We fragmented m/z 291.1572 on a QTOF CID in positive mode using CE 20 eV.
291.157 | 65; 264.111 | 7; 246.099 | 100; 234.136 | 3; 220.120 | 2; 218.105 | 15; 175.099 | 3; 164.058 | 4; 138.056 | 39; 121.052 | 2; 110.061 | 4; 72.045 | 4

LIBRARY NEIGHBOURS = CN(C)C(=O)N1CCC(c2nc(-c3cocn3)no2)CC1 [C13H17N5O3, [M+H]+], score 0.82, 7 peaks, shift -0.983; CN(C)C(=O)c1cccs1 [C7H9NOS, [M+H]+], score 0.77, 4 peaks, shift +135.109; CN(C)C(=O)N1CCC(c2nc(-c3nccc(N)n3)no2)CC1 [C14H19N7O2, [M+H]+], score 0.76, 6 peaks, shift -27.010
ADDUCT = [M+H]+
CANDIDATE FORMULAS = C10H19FN6O3 (-1.2 ppm), C13H18N6O2 (+2.8 ppm), C13H26N2OS2 (+4.4 ppm), C10H22N6O2S (-8.9 ppm); 21 CHNOPSFCl formulas within 10 ppm
FORMULA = C13H18N6O2
FRAGMENTS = 246.099 C11H12N5O2+; 218.105 C10H12N5O+; 110.061 C6H8NO+; 72.045 C3H6NO+
SMILES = CN(C)C(=O)N1CCC(c2nc(-c3ncc[nH]3)no2)CC1
